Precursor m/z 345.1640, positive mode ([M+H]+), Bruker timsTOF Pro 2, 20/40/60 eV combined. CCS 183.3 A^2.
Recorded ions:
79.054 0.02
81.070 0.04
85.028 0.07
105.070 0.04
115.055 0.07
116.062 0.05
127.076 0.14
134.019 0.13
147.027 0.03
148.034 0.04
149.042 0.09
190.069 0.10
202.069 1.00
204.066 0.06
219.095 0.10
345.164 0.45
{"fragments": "219.095 C12H15N2S+, 202.069 C12H12NS+, 190.069 C11H12NS+, 127.076 C7H11O2+, 85.028 C4H5O2+", "formula": "C19H24N2O2S", "groups": "amide; benzene ring; thiazole", "smiles": "Cc1sc(CCNC(=O)CCC2CCCO2)nc1-c1ccccc1"}
